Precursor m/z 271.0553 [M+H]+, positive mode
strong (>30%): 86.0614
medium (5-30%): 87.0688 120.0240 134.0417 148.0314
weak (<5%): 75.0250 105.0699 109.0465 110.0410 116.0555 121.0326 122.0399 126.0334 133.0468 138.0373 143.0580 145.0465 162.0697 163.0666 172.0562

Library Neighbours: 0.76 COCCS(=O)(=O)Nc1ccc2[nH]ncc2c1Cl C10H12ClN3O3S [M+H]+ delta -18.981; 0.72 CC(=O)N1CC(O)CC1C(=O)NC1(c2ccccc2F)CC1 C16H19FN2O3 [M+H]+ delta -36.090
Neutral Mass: 270.0474
Formula: C11H11FN2O3S
Rdbe: 7
Smiles: N#Cc1c(F)cccc1S(=O)(=O)N1CCOCC1
Name: 2-fluoro-6-(morpholine-4-sulfonyl)benzonitrile
Instrument: Bruker timsTOF Pro 2
Collision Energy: 40 eV
Ccs: 148.7
